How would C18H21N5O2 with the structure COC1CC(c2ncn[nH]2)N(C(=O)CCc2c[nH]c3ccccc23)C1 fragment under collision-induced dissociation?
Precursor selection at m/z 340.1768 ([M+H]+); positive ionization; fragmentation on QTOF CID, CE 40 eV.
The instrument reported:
over 30%: 100.0766,130.0658,137.0832,169.1091. 5 to 30%: 70.0411,120.0565. up to 5%: 68.0511,74.0612,96.0564.
Ion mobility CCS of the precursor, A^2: 172.9
